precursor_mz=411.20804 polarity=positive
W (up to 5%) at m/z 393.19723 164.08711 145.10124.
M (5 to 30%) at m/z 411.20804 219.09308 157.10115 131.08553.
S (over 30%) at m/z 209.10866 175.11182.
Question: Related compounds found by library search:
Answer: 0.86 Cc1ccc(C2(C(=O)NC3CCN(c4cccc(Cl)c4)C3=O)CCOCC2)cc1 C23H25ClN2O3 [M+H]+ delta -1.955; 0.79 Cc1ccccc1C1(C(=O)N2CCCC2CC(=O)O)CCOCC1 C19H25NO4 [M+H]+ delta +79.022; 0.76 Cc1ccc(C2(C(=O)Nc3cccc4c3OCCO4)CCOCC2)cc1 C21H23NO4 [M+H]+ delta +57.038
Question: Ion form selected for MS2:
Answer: [M+H]+
Question: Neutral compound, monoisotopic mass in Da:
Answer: 410.2006
Question: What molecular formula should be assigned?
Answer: C24H27FN2O3
Question: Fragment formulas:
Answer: 219.09308 C12H12FN2O+, 209.10866 C11H14FN2O+, 175.11182 C12H15O+, 157.10115 C12H13+, 131.08553 C10H11+
Question: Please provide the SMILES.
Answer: Cc1ccccc1C1(C(=O)NC2CCCN(c3ccccc3F)C2=O)CCOCC1
Question: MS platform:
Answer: Orbitrap ID-X
Question: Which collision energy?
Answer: 20% (normalized)
